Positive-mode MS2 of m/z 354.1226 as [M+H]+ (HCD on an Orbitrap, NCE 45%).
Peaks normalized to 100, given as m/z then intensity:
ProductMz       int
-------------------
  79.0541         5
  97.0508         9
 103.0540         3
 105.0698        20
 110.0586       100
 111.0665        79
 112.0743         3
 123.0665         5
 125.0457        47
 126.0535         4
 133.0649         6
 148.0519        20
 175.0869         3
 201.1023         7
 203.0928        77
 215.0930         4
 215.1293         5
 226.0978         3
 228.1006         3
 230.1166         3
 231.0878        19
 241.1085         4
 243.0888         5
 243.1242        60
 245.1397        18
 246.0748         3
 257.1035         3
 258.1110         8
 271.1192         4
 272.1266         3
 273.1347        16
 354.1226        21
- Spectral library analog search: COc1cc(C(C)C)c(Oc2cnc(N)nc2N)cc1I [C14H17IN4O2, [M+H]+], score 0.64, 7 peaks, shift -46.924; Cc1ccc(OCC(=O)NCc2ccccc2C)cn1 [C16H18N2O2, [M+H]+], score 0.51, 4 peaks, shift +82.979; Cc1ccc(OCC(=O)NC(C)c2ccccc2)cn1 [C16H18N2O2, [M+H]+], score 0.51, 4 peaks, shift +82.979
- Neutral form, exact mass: 353.1158
- Formulas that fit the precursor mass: C15H12FN9O (+1.2 ppm), C14H19N5O4S (-1.3 ppm), C14H25ClNO5P (-1.6 ppm), C22H15N3O2 (-3.1 ppm); 41 CHNOPSFCl formulas within 5 ppm
- What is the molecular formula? C14H19N5O4S
- State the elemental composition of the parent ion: C14H20N5O4S+
- For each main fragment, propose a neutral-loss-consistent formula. 203.0928 C10H11N4O+; 111.0665 C4H7N4+; 110.0586 C4H6N4+
- Which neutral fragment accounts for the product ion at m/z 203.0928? C4H9NO3S
- Notes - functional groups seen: methoxy, sulfonamide, benzene ring, pyrimidine
- Inferred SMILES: Nc1ncc(Oc2cc(S(N)(=O)=O)c(OC)cc2C(C)C)c(N)n1
- Structure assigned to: Gefapixant
